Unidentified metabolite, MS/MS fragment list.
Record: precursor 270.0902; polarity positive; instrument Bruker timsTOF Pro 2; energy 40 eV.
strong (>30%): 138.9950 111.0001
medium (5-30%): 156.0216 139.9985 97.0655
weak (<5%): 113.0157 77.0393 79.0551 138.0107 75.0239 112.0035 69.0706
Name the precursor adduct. [M+H]+
What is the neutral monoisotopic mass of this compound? 269.0819
Give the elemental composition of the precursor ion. C13H17ClNO3+
For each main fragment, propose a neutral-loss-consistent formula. 156.0216 C7H7ClNO+; 138.9950 C7H4ClO+; 111.0001 C6H4Cl+
Q: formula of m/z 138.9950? C7H4ClO+
Diagnostic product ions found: 77.0393 = phenyl
Candidate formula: C13H16ClNO3
What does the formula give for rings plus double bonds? 6
Which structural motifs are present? amide, alcohol, benzene ring, aryl chloride
Structure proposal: O=C(NC1(CCO)CCOC1)c1ccc(Cl)cc1
Compound: 4-chloro-N-[3-(2-hydroxyethyl)oxolan-3-yl]benzamide
